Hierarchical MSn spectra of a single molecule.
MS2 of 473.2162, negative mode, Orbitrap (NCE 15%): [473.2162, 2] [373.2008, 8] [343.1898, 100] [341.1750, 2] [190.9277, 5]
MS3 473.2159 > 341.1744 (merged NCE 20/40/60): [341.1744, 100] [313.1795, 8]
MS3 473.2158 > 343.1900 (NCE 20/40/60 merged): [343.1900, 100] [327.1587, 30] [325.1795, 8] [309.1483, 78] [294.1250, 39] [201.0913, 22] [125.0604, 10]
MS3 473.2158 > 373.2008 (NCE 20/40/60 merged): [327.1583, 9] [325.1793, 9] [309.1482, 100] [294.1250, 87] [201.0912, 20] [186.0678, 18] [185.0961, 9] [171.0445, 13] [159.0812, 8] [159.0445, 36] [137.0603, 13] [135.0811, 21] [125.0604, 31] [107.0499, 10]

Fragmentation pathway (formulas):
C26H33O8- -(C5H8O4)-> C21H25O4-
C26H33O8- -(C5H6O4)-> C21H27O4-
C26H33O8- -(C4H4O3)-> C22H29O5-
Q: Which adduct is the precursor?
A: [M-H]-
Q: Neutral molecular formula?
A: C26H34O8
Q: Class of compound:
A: Lipids and lipid-like molecules > Steroids and steroid derivatives > Pregnane steroids
Q: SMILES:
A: CC1CC2C(C(O)CC3(C)C2CCC3(O)C(=O)COC(=O)CCC(=O)O)C2(C)C=CC(=O)C=C12
Q: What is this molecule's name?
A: Methylprednisolone hemisuccinate
